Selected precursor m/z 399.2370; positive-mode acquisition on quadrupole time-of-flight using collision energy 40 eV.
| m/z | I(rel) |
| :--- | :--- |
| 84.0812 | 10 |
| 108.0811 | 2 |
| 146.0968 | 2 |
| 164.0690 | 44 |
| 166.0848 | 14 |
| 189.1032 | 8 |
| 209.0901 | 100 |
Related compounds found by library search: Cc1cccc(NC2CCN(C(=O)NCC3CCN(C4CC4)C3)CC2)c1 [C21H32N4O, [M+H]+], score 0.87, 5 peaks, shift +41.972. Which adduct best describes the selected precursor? [M+H]+. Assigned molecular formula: C20H29F3N4O. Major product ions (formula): 209.0901 C8H12F3N2O+; 166.0848 C7H11F3N+; 164.0690 C7H9F3N+. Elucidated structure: CN(c1ccccc1)C1CCN(C(=O)NCC2CCN(CC(F)(F)F)C2)CC1.
